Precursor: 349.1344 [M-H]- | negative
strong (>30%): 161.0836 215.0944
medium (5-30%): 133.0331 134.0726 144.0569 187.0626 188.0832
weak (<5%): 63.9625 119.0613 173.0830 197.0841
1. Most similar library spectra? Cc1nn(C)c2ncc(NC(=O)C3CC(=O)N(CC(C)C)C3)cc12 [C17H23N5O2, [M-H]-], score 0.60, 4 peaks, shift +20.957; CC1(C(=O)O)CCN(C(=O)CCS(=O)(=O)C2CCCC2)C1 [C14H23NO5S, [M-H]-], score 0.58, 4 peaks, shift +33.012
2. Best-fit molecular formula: C16H22N4O3S
3. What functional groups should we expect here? amide; sulfone; pyrimidine
4. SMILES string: S(=O)(=O)(CCC(=O)Nc1ncnc2[nH]c(C)c(C)c12)C1CCCC1
5. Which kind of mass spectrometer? Bruker timsTOF Pro 2
6. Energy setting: 40 eV
7. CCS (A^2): 180.5
